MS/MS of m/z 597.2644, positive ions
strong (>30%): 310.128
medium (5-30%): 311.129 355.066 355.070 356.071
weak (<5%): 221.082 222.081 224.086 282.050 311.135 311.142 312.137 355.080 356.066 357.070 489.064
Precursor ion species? [2M+Na]+
What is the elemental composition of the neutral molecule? C14H17N5O2
Top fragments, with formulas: 310.128 C14H17N5NaO2+
Best-matching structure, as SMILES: NC(=O)C1CCCCN1Cc1nc(-c2cccnc2)no1
Instrument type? Bruker timsTOF Pro 2
Collision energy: 20 eV
CCS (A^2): 221.7
